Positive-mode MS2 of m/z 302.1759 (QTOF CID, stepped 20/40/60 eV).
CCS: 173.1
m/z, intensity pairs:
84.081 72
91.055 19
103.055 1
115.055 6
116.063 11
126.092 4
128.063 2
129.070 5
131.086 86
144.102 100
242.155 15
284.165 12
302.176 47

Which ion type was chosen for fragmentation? [M+H]+
Molecular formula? C18H23NO3
What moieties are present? carboxylic acid; amide; benzene ring; piperidine
Best-matching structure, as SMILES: O=C(O)CC1CCCCN1C(=O)Cc1ccc2c(c1)CCC2
